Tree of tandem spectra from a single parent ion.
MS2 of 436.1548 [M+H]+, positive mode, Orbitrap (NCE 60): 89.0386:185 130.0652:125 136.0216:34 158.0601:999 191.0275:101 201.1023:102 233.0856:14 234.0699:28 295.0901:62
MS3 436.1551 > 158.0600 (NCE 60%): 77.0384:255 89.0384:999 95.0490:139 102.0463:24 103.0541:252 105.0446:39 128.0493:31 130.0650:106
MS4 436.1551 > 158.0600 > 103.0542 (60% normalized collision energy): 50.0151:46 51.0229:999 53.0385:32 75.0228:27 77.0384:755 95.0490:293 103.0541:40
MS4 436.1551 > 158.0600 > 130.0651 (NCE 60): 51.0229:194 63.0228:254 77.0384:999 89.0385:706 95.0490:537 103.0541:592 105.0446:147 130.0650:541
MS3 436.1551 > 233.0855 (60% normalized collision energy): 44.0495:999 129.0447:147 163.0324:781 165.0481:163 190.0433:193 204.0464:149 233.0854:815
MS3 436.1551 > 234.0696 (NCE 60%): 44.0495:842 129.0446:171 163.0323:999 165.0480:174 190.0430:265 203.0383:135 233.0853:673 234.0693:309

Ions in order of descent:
C21H22N7O2S+ -(C11H14N6OS)-> C10H8NO+ -(C2HNO)-> C8H7+
C21H22N7O2S+ -(C11H14N6OS)-> C10H8NO+ -(CO)-> C9H8N+
{"formula": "C21H21N7O2S", "smiles": "Cn1c(C(=O)NCCNC(=O)c2c(-n3cnnn3)sc3c2CCC3)cc2ccccc21"}
